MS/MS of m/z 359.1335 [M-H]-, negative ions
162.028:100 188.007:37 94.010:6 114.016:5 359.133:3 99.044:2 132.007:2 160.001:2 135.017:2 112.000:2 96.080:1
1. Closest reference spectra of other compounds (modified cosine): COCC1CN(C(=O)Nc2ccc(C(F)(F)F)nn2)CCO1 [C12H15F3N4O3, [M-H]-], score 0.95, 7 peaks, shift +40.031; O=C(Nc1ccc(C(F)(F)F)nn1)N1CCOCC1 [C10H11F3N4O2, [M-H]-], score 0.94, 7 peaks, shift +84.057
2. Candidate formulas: C15H19F3N4O3 (-0.4 ppm), C18H18F2N4O2 (+2.8 ppm), C12H23F3N4O3S (-9.8 ppm); 86 CHNOPSFCl formulas within 10 ppm
3. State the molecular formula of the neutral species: C15H19F3N4O3
4. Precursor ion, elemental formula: C15H18F3N4O3-
5. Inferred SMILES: CC1CN(C(=O)Nc2ccc(C(F)(F)F)nn2)CC2(CCOC2C)O1
6. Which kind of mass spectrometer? Bruker timsTOF Pro 2
7. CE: 40 eV
8. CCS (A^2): 195.6
